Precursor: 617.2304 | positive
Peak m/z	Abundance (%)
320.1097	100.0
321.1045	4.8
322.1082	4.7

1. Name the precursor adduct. [2M+Na]+
2. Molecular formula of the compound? C15H20FNO2S
3. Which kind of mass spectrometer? Bruker timsTOF Pro 2
4. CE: 20 eV
5. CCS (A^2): 251.3
